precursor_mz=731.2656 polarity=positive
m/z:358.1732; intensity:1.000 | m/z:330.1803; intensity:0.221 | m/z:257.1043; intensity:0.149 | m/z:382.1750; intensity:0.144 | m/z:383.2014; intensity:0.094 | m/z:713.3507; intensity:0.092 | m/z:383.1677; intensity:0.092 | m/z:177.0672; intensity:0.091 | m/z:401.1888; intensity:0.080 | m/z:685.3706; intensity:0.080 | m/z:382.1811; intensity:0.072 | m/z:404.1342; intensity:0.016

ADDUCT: [2M+Na]+
FORMULA: C20H19FN2O3
SMILES: O=C(C1CCCN1C(=O)c1ccccc1O)N1CCc2c(F)cccc21
INSTRUMENT: Bruker timsTOF Pro 2
COLLISION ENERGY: 40 eV
CCS: 293.2
